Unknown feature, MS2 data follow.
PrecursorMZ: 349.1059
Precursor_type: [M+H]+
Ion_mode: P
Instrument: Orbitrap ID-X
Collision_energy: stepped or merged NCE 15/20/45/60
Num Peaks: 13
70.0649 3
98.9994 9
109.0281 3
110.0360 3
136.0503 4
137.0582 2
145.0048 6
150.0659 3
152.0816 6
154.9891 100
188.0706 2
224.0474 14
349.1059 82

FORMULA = C16H17ClN4O3
SMILES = COc1cc(N2CCN(C(=O)c3cc(O)ccc3Cl)CC2)ncn1
